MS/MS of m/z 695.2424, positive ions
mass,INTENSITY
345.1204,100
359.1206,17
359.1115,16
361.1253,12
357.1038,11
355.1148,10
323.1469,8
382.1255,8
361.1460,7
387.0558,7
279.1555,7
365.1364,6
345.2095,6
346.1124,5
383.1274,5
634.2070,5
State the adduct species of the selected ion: [2M+Na]+. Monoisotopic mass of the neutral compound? 336.1256. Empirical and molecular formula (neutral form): C15H20N4O3S. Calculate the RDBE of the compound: 8. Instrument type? Bruker timsTOF Pro 2. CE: 20 eV. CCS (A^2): 252.0.
